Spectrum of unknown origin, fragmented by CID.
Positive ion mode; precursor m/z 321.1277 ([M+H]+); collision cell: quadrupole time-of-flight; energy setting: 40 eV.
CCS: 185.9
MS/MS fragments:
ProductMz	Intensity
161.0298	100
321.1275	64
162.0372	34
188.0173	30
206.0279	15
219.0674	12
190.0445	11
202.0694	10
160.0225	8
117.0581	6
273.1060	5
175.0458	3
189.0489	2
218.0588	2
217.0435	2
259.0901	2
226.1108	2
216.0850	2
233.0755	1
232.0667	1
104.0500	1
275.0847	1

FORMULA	C16H20N2O3S
GROUPS	amide; alcohol; pyridine; thiophene
SMILES	c1cc(-c2cccnc2)sc1C(=O)N(C)CC(C)(CO)CO
